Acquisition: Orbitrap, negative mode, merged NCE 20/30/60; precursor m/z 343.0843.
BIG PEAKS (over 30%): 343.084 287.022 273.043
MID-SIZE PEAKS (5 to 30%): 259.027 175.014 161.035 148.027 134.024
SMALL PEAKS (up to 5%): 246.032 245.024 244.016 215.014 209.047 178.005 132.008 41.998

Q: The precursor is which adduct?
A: [M-H]-
Q: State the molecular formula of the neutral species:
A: C18H17ClN2O3
Q: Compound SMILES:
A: CC1(C)COc2cc(NC(=O)c3cccc(Cl)c3)ccc2NC1=O
